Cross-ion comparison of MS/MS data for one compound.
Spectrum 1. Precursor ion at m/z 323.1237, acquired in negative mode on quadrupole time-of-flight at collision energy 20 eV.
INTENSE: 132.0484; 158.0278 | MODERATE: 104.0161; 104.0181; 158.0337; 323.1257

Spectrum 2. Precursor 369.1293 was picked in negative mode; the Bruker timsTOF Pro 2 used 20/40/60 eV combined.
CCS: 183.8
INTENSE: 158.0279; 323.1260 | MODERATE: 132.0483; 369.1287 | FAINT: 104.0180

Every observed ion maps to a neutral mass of 324.1310 from 323.1237 as [M-H]-, 324.1311 from 369.1293 as [M+HCOO]-.
1. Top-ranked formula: C16H21FN2O2S
2. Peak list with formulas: from the [M-H]- precursor, 158.0278 C6H8NO2S-; 132.0484 C5H10NOS-; 104.0181 C3H6NOS-
3. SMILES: N(CC1(c2ccccc2F)CC1)C(=O)NCC1(O)CCSC1
